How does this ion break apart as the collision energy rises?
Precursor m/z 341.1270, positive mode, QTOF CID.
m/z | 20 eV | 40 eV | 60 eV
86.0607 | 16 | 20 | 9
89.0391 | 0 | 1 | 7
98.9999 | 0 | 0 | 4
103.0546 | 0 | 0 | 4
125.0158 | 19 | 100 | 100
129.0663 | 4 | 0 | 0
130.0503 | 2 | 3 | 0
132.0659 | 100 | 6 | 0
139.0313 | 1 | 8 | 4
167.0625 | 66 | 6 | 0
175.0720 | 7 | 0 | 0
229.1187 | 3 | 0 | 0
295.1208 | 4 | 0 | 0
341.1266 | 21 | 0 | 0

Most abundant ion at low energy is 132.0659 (C5H10NO3+); at high energy it is 125.0158 (C7H6Cl+).
1. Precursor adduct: [M+H]+
2. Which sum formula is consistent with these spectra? C16H21ClN2O4
3. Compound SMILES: CC(C)C(NC(=O)N1CCOC(C(=O)O)C1)c1ccc(Cl)cc1
4. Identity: 4-{[1-(4-chlorophenyl)-2-methylpropyl]carbamoyl}morpholine-2-carboxylic acid
